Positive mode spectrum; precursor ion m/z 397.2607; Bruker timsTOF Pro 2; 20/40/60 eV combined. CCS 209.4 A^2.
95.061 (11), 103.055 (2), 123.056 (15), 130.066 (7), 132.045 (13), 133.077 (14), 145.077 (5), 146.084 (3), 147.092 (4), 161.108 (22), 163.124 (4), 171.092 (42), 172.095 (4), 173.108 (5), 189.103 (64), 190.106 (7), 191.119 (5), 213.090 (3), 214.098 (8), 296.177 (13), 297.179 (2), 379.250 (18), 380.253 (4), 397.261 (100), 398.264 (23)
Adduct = [M+H]+
Neutral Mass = 396.2525
Candidate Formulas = C23H32N4O2 (+2.3 ppm), C15H36N6O4S (+3.9 ppm), C19H28N10 (+9.0 ppm); 44 CHNOPSFCl formulas within 10 ppm
Formula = C23H32N4O2
Smiles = C1(c2nn(C)cc2C(=O)Nc2cccc(CN3CCC(O)CC3)c2)CCCCC1
